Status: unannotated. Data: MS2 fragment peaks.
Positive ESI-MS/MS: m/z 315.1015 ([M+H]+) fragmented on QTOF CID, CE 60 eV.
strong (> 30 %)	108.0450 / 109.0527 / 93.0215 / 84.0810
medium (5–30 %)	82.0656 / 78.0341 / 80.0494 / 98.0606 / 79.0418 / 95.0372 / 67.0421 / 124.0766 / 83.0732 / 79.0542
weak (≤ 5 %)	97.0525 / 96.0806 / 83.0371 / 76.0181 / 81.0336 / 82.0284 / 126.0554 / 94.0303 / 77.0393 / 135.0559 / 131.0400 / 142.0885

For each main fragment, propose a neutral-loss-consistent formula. 109.0527 C6H7NO+; 108.0450 C6H6NO+; 98.0606 C5H8NO+; 93.0215 C5H3NO+; 84.0810 C5H10N+; 82.0656 C5H8N+; 80.0494 C5H6N+; 78.0341 C5H4N+. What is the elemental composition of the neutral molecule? C13H18N2O5S. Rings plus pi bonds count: 6. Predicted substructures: carboxylic acid; methoxy; sulfonamide; pyridine; piperidine. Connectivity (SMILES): COc1cncc(S(=O)(=O)N2CCCCC2CC(=O)O)c1.
